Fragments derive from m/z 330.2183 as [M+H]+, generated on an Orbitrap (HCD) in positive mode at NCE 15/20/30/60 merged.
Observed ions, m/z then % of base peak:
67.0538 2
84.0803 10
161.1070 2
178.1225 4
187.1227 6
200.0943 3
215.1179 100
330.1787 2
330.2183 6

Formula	C19H27N3O2
Precursor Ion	C19H28N3O2+
Fragments	215.1179 C13H15N2O+, 200.0943 C12H12N2O+, 187.1227 C12H15N2+, 84.0803 C5H10N+
Smiles	CN(C)c1ccc2[nH]c(C)c(CN3CC(C)OC(C)C3)c(=O)c2c1
